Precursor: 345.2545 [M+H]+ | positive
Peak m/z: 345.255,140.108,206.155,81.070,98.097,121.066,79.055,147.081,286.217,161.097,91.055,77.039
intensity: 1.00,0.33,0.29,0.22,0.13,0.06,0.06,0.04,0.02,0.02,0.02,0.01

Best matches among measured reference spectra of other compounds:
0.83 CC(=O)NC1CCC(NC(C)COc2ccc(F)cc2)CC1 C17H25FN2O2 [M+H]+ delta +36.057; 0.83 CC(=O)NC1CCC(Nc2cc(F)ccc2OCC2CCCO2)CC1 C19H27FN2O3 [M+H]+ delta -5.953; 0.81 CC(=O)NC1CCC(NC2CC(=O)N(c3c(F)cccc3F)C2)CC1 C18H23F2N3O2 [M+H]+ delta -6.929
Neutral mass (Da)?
344.2464
Which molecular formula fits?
C21H32N2O2
Candidate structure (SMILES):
COc1cccc(CC2CCN(C3CCC(NC(C)=O)CC3)CC2)c1
Name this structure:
N-(4-{4-[(3-methoxyphenyl)methyl]piperidin-1-yl}cyclohexyl)acetamide
Which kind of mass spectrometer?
Bruker timsTOF Pro 2
CE:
stepped 20/40/60 eV
Collision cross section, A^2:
196.2
